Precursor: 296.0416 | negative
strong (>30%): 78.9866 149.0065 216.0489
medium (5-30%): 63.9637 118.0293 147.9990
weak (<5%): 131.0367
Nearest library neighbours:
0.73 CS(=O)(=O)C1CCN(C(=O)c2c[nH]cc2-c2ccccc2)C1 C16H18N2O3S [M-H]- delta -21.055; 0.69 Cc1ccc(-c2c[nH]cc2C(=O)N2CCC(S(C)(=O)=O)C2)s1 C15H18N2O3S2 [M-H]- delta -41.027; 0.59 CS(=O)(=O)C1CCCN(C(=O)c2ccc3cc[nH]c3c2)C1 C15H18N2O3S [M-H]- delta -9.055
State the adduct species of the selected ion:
[M-H]-
Monoisotopic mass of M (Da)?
297.0493
Formula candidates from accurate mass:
C14H8FN5S (+1.5 ppm), C13H15NO3S2 (-1.5 ppm), C11H9F2N5OS (-2.4 ppm), C12H12ClN3O4 (-9.3 ppm); 50 CHNOPSFCl formulas within 10 ppm
Deduce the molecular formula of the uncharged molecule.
C13H15NO3S2
Note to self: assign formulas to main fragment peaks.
216.0489 C12H10NOS-; 78.9866 CH3O2S-; 63.9637 O2S-
Substructure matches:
sulfone; phenol; benzene ring; thiazole
Structural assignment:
CC(C)(c1nc(-c2ccc(O)cc2)cs1)S(C)(=O)=O
MS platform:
Bruker timsTOF Pro 2
CE:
40 eV
CCS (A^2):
172.3
